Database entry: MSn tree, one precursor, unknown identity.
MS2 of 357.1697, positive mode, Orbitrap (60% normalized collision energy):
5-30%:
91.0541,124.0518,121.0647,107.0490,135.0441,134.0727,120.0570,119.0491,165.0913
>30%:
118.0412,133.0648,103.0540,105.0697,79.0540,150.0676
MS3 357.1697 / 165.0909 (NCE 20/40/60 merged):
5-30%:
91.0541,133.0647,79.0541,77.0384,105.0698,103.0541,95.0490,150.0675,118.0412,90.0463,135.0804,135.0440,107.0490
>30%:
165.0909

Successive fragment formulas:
C21H25O5+, minus C11H12O3 gives C10H13O2+
Which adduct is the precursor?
[M+H-H2O]+
Neutral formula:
C21H26O6
To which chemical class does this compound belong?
Lignans, neolignans and related compounds
NPClassifier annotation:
Shikimates and Phenylpropanoids > Lignans > Neolignans
Assigned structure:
c1(CC=C)cc(OC)c(OC(C)C(O)c2ccc(O)c(OC)c2)c(OC)c1
Identify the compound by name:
Myrislignan
